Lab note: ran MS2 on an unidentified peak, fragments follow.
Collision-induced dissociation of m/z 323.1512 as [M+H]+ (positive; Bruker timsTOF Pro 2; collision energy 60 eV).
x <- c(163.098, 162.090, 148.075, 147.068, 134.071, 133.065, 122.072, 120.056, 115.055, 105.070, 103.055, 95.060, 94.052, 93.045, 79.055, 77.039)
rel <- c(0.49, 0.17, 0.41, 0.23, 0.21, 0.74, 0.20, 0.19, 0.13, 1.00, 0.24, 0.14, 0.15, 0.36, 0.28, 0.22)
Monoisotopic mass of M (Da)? 322.1430. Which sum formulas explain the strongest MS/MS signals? 163.098 C8H11N4+; 133.065 C9H9O+; 105.070 C8H9+. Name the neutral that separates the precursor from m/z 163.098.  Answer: C10H8O2. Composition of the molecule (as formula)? C18H18N4O2. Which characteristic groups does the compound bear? amide; phenol; benzene ring; pyridine; pyrazole. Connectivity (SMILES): Cc1nn(C)c2ncc(NC(=O)C3CCc4cccc(O)c43)cc12. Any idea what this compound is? N-{1,3-dimethyl-1H-pyrazolo[3,4-b]pyridin-5-yl}-7-hydroxy-2,3-dihydro-1H-indene-1-carboxamide.
